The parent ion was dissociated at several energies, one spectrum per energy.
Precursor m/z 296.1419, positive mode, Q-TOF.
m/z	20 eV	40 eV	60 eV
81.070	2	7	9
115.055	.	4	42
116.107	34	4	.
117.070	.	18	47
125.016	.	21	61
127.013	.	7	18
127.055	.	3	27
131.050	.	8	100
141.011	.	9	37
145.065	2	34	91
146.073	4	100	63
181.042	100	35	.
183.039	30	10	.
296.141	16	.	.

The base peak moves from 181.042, C10H10ClO+, at the lowest energy to 131.050, C9H7O+, at the highest.
1. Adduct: [M+H]+
2. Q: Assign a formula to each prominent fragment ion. 181.042 C10H10ClO+, 145.065 C10H9O+, 141.011 C7H6ClO+, 131.050 C9H7O+, 127.055 C10H7+, 125.016 C7H6Cl+, 117.070 C9H9+, 116.107 C6H14NO+
3. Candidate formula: C16H22ClNO2
4. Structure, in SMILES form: OC1CCC(NC2CCCOc3c(Cl)cccc32)CC1
